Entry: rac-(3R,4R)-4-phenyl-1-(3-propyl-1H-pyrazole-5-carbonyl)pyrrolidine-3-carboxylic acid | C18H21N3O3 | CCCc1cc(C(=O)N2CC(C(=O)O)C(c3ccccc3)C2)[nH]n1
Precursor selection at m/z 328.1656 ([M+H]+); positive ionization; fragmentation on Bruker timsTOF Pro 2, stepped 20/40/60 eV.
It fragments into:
Minor at m/z 80.037 [C4H4N2+] / 129.070 [C10H9+] / 145.065 [C10H9O+] / 310.156 [C18H20N3O2+].
Intermediate at m/z 108.032 [C5H4N2O+] / 174.092 [C11H12NO+] / 192.103 [C11H14NO2+].
Dominant at m/z 137.072 [C7H9N2O+] / 328.166 [C18H22N3O3+].
CCS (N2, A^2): 182.7
